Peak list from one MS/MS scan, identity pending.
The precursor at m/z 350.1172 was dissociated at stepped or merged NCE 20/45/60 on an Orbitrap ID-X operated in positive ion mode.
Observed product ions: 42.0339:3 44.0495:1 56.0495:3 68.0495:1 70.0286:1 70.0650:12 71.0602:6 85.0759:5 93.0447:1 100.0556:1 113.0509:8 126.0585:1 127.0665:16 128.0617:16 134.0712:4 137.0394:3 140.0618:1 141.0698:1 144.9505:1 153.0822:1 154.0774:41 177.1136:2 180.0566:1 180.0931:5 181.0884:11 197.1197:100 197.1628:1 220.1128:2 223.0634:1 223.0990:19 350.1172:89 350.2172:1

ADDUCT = [M+H]+
FORMULA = C16H17ClFN5O
SMILES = Cc1ncnc(N2CCN(C(=O)Nc3ccccc3Cl)CC2)c1F
